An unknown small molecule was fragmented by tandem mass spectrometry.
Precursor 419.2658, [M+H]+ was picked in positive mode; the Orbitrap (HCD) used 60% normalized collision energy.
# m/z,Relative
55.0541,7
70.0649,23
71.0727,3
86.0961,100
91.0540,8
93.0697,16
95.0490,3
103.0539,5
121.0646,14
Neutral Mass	418.2580
Formula	C22H34N4O4
Smiles	CN(C(=O)C=CC=CC=CC)C(C(=O)NC(C)C(=O)N1CCCC1C(N)=O)C(C)C
